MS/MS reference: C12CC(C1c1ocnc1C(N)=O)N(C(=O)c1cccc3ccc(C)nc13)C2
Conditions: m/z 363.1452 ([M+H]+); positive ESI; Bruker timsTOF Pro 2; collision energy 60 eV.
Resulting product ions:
# MAJOR (> 30 %)
115.055 / 142.065 / 170.060
# MODERATE (5–30 %)
134.025 / 141.058
# MINOR (≤ 5 %)
140.050 / 106.029
